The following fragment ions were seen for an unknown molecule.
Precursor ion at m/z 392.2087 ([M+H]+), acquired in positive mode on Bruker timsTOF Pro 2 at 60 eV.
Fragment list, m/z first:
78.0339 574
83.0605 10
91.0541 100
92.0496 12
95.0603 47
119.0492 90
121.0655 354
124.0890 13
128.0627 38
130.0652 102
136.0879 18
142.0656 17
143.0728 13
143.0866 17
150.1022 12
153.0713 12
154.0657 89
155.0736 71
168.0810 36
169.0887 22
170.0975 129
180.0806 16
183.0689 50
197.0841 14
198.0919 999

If [M+H]+ is correct, the neutral compound is 392.2087 - 1.0073 = 391.2014 Da.
Neutral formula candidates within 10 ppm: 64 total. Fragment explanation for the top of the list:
C19H26FN5O3 -1.4 ppm, 100%
C22H25N5O2 +1.5 ppm, 100%
C20H30N3O3P -2.7 ppm, 100%
C21H30ClN3O2 -3.1 ppm, 99%
C17H26ClN9 +3.7 ppm, 100%
NOTE: C22H25N5O2 and C17H26ClN9 tie on coverage -> reporting C22H25N5O2 (+1.5 ppm, RDBE 13)
Product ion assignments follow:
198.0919 C13H12NO+, loss of C9H14N4O
170.0975 C12H12N+, loss of C10H14N4O2
155.0736 C11H9N+, loss of C11H17N4O2
154.0657 C11H8N+, loss of C11H18N4O2
130.0652 C9H8N+, loss of C13H18N4O2
121.0655 C8H9O+, loss of C14H17N5O
119.0492 C8H7O+, loss of C14H19N5O
91.0541 C7H7+, loss of C15H19N5O2; benzyl/tropylium
78.0339 C5H4N+, loss of C17H22N4O2
These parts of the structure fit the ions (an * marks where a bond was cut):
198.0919 *Cc1ccc(Oc2cccnc2)c(C)c1
121.0655 *Cc1ccc(O*)c(C)c1
119.0492 *Cc1ccc(O*)c(C)c1
91.0541 *c1ccc(*)c(C)c1
Answer: C22H25N5O2, c1ccc(Oc2ccc(CNC3CCC(=O)NC3c3cnn(C)c3)cc2C)cn1
